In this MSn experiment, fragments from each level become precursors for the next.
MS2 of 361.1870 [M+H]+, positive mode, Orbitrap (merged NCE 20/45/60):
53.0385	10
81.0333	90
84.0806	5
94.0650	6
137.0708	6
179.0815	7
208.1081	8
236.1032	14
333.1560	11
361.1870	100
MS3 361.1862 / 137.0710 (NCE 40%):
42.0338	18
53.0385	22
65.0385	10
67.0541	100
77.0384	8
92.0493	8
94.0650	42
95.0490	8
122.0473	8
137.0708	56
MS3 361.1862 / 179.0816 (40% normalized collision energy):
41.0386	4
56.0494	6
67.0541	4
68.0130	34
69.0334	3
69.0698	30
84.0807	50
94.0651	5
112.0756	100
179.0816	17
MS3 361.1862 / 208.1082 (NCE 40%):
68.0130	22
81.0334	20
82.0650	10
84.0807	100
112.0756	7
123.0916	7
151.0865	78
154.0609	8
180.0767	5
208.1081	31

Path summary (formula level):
C18H25N4O4+, minus C11H16N2O3 gives C7H9N2O+
C18H25N4O4+, minus C9H14N2O2 gives C9H11N2O2+
C18H25N4O4+, minus C8H11NO2 gives C10H14N3O2+
{"formula": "C18H24N4O4", "smiles": "CCn1c(N2CCCC(C(=O)NCc3ccco3)C2)cc(=O)n(C)c1=O", "name": "1-(3-ETHYL-1-METHYL-2,6-DIOXO-1,2,3,6-TETRAHYDROPYRIMIDIN-4-YL)-N-[(FURAN-2-YL)METHYL]PIPERIDINE-3-CARBOXAMIDE"}
